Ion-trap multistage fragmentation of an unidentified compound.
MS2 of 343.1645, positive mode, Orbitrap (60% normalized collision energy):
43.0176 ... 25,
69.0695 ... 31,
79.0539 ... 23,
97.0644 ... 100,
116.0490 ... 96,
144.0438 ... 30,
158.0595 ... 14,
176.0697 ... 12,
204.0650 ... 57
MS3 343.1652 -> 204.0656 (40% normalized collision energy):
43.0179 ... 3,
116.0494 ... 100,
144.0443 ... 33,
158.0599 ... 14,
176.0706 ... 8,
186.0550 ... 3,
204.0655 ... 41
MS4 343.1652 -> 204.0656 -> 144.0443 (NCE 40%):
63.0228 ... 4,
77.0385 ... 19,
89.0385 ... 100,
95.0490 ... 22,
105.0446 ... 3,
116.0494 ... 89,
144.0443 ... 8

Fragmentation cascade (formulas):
C19H23N2O4+ -(C8H13NO)-> C11H10NO3+ -(C2H4O2)-> C9H6NO+
What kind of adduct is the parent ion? [M+H]+. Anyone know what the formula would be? C19H22N2O4. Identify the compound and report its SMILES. Cc1oc(-c2ccccc2)nc1C(=O)N1CCOC2(CCCOC2)C1.
